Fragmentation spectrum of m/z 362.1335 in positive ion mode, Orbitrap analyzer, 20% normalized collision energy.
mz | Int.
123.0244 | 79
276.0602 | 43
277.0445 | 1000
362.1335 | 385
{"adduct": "[M+H]+", "formula": "C18H20FN3O2S", "fragments": "277.0445 C13H10FN2O2S+, 276.0602 C13H11FN3OS+, 123.0244 C7H4FO+", "smiles": "c1cc(C(=O)Nc2nc(CCC(=O)NC3CCCC3)cs2)ccc1F"}
